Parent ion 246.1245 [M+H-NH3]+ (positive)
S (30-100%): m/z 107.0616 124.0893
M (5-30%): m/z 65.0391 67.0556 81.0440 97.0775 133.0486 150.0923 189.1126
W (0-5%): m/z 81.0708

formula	C13H18N4O2
fragments	150.0923 C9H12NO+; 124.0893 C6H10N3+; 107.0616 C6H7N2+; 97.0775 C5H9N2+; 81.0440 C4H5N2+; 67.0556 C5H7+; 65.0391 C5H5+
groups	amide; pyrazole
smiles	CC(Cn1cccn1)(NC(=O)C1CC=CC1)C(N)=O
instrument	Bruker timsTOF Pro 2
collision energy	40 eV
